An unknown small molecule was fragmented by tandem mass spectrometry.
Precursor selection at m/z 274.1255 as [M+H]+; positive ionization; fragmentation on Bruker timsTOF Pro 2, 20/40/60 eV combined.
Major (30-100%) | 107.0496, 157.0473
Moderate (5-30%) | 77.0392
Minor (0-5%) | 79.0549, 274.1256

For [M+H]+ the neutral molecule weighs 274.1255 - 1.0073 = 273.1182.
How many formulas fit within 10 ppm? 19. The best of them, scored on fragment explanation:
C6H17F2N7OS -0.4 ppm, 100%
C8H15N7O4 -1.2 ppm, 100%
C13H17F2NO3 +2.1 ppm, 100%
C9H16FN7S +3.8 ppm, 100%
C6H14F3N7O2 +7.7 ppm, 100%
Coverage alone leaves C13H17F2NO3 and C8H15N7O4 tied. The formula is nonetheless C13H17F2NO3 (+2.1 ppm, RDBE 5).
Observed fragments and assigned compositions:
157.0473 C8H7F2O+, loss of C5H11NO2
107.0496 C7H7O+, loss of C6H11F2NO2; hydroxybenzyl
Conclusion: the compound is CN(Cc1ccc(OC(F)F)cc1)C1COCC1O, formula C13H17F2NO3.
